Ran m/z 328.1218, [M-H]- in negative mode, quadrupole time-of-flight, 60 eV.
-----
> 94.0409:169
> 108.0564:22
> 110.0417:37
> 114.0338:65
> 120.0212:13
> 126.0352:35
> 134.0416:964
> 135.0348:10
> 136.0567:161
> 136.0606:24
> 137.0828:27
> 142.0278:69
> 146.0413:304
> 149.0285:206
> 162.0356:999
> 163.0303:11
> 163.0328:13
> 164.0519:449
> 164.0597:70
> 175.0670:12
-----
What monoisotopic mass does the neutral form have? 329.1288
Candidate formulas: C16H16FN5O2 (+0.8 ppm), C8H21ClFN9S (-6.8 ppm), C18H19NO5 (+8.4 ppm); 42 CHNOPSFCl formulas within 10 ppm
Formula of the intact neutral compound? C16H16FN5O2
Give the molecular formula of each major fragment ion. 164.0519 C9H7FNO-, 162.0356 C9H5FNO-, 146.0413 C9H5FN-, 134.0416 C8H5FN-, 94.0409 C4H4N3-
Substructure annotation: amide; lactam; benzene ring; aryl fluoride
Deduced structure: O=C1CC(C(=O)NCCNc2cnccn2)c2ccc(F)cc2N1
